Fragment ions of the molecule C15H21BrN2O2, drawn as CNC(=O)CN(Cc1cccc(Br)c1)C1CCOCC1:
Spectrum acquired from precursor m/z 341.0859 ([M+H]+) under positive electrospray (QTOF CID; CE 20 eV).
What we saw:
  168.9656 : 24
  197.9923 : 16
  238.0222 : 4
  257.0295 : 33
  269.0291 : 44
  282.0493 : 35
  341.0865 : 100
Ion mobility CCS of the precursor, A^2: 171.8
